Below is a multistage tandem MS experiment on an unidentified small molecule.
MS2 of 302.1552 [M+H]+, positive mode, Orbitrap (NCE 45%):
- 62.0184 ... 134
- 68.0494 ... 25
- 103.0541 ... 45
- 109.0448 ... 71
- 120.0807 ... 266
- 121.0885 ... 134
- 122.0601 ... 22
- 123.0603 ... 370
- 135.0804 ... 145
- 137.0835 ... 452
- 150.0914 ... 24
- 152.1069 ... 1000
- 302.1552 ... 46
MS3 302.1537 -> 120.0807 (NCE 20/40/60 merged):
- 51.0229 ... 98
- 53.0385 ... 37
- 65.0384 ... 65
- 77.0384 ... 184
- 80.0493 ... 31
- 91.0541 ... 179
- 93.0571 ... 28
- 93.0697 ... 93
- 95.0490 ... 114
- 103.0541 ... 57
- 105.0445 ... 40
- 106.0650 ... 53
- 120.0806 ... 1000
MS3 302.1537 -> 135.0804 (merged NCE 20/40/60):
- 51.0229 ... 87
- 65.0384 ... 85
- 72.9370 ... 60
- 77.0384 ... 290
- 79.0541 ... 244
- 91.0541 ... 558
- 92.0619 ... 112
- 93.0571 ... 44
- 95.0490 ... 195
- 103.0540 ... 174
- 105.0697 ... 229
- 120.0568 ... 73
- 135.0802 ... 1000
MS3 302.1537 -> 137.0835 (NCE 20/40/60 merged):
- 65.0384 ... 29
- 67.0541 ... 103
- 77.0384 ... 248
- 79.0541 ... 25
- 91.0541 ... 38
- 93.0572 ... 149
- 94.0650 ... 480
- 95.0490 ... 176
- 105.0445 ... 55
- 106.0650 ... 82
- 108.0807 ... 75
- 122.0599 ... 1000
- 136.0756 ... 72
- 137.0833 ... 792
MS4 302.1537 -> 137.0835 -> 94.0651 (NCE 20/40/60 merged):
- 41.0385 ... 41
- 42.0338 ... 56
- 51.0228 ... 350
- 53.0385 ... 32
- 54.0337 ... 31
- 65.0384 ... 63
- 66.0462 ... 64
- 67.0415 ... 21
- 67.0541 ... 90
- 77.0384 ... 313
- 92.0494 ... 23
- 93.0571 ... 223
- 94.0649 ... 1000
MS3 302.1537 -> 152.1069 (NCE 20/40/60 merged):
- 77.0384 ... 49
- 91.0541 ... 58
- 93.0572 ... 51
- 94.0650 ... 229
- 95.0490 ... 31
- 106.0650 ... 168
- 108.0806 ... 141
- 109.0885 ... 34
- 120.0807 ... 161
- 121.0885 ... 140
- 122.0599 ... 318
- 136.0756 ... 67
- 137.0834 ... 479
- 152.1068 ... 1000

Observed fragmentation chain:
C18H21FNO2+ -(C10H11FO2)-> C8H10N+
C18H21FNO2+ -(C9H10FNO)-> C9H11O+
C18H21FNO2+ -(C10H10FO)-> C8H11NO+ -(C2H3O)-> C6H8N+
C18H21FNO2+ -(C9H7FO)-> C9H14NO+
Formula: C18H20FNO2
Smiles: COc1c(C)cc(NC(=O)CCc2ccccc2F)cc1C
